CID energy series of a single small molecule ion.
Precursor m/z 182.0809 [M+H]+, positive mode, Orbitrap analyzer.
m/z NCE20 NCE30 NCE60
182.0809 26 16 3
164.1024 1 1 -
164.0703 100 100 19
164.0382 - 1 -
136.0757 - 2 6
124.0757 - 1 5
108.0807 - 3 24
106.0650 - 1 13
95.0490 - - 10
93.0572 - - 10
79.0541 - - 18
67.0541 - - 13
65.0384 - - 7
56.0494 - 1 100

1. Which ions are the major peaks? 164.0703 C9H10NO2+; 108.0807 C7H10N+; 106.0650 C7H8N+; 93.0572 C6H7N+
2. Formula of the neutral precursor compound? C9H11NO3
3. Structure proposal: Cc1cc(C)n(C)c(=O)c1C(=O)O
